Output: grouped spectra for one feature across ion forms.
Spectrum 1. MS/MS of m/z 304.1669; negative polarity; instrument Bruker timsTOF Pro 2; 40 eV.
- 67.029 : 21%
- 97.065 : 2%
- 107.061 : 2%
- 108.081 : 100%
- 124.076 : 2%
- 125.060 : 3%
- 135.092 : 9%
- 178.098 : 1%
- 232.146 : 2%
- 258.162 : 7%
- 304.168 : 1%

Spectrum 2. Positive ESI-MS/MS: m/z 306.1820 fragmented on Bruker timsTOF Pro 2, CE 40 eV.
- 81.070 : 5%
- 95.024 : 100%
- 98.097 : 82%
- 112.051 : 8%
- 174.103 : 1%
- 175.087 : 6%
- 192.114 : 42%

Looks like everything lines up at 305.1742 from 304.1669 as [M-H]-; 305.1747 from 306.1820 as [M+H]+ neutral.
formula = C16H23N3O3
fragments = from the [M+H]+ precursor, 192.114 C10H14N3O+, 175.087 C10H11N2O+, 112.051 C4H6N3O+, 98.097 C6H12N+, 95.024 C4H3N2O+
smiles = O=C(NC1(C(=O)O)CCCCC1)c1ccnn1CC1CCC1
